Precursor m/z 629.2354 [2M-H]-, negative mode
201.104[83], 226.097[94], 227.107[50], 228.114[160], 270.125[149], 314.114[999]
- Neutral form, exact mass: 315.1219
- Top-ranked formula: C16H17N3O4
- Structure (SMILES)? Cc1nc(-c2cccc(C(=O)N3CCCCC3C(=O)O)c2)no1
- MS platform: Bruker timsTOF Pro 2
- CE: 40 eV
- Collision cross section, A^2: 231.6
